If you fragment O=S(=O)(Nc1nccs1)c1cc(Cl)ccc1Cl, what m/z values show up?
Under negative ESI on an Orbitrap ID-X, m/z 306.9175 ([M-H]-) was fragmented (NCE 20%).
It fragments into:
# Abundant
306.9185 [C9H5Cl2N2O2S2-], 208.9240 [C6H3Cl2O2S-], 206.9793
# Less abundant
242.9561, 144.9620 [C6H3Cl2-]
# Low abundance
215.9451, 95.9788
